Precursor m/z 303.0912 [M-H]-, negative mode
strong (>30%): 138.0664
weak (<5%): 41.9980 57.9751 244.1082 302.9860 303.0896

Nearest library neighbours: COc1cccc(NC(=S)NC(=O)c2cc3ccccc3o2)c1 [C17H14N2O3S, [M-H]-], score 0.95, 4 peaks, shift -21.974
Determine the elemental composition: C14H16N4O2S
rdbe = 9
Present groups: amide; methoxy; aniline nitrogen; benzene ring; pyrazole
Assigned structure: C(=S)(NC(=O)c1cnn(CC)c1)Nc1cccc(OC)c1
Compound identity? 1-ethyl-N-[(3-methoxyphenyl)carbamothioyl]-1H-pyrazole-4-carboxamide
Which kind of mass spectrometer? Orbitrap ID-X
Collision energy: 15% (normalized)
